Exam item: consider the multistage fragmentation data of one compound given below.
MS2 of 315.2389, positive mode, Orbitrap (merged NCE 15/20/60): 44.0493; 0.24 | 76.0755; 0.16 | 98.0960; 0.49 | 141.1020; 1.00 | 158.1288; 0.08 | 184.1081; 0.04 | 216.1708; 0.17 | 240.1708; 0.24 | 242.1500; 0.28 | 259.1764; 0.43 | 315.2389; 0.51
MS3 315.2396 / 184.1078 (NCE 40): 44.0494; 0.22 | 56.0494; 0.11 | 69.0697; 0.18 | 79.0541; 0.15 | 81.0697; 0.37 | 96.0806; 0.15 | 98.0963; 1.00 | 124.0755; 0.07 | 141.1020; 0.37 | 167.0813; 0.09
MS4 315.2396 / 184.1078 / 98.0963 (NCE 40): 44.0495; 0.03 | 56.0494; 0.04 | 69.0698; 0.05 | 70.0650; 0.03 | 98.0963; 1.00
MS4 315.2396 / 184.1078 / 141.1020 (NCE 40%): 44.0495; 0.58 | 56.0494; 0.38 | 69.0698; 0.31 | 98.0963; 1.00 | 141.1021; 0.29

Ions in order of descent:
C15H31N4O3+, minus C7H17NO gives C8H14N3O2+, minus C2H2N2O2 gives C6H12N+
C15H31N4O3+, minus C7H17NO gives C8H14N3O2+, minus CHNO gives C7H13N2O+
Precursor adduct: [M+H]+. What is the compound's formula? C15H30N4O3. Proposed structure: COCCNC(=O)NCC1CCN(C(=O)NC(C)(C)C)CC1.
